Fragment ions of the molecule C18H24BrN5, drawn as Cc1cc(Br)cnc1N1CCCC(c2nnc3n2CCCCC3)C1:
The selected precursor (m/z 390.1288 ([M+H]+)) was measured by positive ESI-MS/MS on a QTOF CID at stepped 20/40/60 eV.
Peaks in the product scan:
390.1288:100[C18H25BrN5+] 204.1504:43[C12H18N3+] 148.0876:13[C8H10N3+] 213.0028:9[C8H10BrN2+] 149.0951:7[C8H11N3+] 192.1502:6[C11H18N3+] 253.0338:5[C11H14BrN2+] 162.1035:5[C9H12N3+]
